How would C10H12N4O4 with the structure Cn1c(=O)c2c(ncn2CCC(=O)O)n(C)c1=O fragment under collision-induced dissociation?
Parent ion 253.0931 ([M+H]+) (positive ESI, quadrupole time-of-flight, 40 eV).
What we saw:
<mass>69.0447 96.0558 124.0509 181.0727</mass>
<ab>5 21 100 47</ab>
CCS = 153.4
